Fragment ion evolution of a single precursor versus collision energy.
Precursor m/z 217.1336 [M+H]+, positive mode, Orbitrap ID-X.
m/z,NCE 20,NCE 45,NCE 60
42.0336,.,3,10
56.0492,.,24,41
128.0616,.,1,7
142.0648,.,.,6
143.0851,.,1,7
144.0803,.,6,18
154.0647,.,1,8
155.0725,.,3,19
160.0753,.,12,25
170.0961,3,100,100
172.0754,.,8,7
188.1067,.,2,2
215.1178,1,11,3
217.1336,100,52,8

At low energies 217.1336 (C13H17N2O+) dominates the spectrum; 170.0961 (C12H12N+) does so at high energies.
Which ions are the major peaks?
170.0961 C12H12N+, 160.0753 C10H10NO+, 155.0725 C11H9N+, 144.0803 C10H10N+, 56.0492 C3H6N+
Elemental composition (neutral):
C13H16N2O
Elucidated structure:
Cc1ccc2c(c1)NC(=O)C21CCNCC1
Assigned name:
6-Methylspiro[indoline-3,4'-piperidin]-2-one
